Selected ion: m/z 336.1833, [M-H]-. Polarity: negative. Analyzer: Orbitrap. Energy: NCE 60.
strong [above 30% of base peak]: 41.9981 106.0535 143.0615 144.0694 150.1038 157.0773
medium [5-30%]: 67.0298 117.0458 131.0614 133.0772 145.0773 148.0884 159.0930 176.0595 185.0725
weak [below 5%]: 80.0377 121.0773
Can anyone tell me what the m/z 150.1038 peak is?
C8H12N3-
Going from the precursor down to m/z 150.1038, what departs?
C11H10N2O
What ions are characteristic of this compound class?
41.9981 = cyanate
Determine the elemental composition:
C19H23N5O
Present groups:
amide, benzene ring, piperidine, imidazole
Translate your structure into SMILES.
CCc1nc2ccccc2n1CC(=O)N1CCCCC1c1ncc[nH]1
